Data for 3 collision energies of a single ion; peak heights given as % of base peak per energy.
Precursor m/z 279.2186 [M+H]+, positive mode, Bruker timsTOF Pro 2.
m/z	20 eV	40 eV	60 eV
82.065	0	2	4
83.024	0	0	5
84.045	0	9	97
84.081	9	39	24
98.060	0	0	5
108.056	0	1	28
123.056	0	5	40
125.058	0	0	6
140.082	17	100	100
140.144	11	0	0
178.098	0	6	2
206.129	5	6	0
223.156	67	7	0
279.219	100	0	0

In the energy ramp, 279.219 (C15H27N4O+) starts as the base peak and 140.082 (C6H10N3O+) ends as it.
FORMULA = C15H26N4O
SMILES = COc1cc(C)nc(NC2CCN(C(C)(C)C)CC2)n1
